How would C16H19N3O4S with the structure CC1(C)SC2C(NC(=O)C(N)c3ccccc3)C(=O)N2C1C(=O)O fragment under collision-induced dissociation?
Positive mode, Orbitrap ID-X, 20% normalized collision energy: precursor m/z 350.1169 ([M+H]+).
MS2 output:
strong (>30%): 106.0648 [C7H8N+] 160.0424 [C6H10NO2S+] 192.0475 [C10H10NOS+]
medium (5-30%): 70.0648 [C4H8N+] 174.0548 [C10H8NO2+]
weak (<5%): 114.0005 [C4H4NOS+] 164.0525 211.0713 [C9H11N2O4+]
